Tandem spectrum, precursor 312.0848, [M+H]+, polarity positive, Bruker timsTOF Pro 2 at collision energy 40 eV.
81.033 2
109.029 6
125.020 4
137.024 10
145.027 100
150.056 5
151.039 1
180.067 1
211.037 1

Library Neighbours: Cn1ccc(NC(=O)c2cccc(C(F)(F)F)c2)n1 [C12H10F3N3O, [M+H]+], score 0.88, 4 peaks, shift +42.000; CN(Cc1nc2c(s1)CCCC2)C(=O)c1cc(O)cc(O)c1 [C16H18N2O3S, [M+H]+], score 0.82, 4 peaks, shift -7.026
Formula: C15H12F3NO3
Fragments: 145.027 C7H4F3+, 137.024 C7H5O3+, 125.020 C7H3F2+, 109.029 C6H5O2+
Smiles: CN(Cc1cc(F)c(F)c(F)c1)C(=O)c1cc(O)cc(O)c1
